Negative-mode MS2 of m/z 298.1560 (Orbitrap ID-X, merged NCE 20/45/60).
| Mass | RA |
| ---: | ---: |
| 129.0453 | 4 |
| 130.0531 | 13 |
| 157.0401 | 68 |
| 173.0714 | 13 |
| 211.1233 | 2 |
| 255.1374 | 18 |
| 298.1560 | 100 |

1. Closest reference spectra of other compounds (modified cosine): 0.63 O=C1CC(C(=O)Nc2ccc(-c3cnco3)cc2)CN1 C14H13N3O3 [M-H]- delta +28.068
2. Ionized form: [M-H]-
3. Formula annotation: C17H21N3O2
4. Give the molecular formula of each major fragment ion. 173.0714 C10H9N2O-; 157.0401 C9H5N2O-; 130.0531 C8H6N2-
5. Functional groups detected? amide, secondary amine, benzene ring, pyrrolidine
6. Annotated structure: Cc1ncc(-c2ccc(NC(=O)CCC3CCNC3)cc2)o1
